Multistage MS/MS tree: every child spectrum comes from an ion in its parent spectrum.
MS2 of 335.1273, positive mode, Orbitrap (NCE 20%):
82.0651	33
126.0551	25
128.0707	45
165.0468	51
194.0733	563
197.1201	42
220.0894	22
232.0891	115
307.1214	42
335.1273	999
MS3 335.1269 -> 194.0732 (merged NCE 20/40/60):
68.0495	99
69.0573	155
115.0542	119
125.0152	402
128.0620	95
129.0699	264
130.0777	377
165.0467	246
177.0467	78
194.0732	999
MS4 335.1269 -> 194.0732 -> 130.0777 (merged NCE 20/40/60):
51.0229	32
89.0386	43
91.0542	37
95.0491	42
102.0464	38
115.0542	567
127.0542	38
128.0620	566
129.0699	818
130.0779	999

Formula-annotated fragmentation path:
C16H20ClN4O2+ -(C5H7N3O2)-> C11H13ClN+ -(CH3ClN)-> C10H10+
Adduct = [M+H]+
Formula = C16H19ClN4O2
Smiles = O=C(O)Cn1cc(CCN2CCCC2c2cccc(Cl)c2)nn1
